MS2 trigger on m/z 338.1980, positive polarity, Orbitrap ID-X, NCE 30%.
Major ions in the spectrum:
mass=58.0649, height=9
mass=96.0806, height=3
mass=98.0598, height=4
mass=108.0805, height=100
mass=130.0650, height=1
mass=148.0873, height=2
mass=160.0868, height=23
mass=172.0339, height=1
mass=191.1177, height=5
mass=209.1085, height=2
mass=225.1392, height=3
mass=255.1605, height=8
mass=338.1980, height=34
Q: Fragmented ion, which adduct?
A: [M+H]+
Q: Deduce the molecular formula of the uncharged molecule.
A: C19H23N5O
Q: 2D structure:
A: Cc1nc(Nc2nc(=O)cc(CCC(C)C)[nH]2)nc2c(C)cccc12
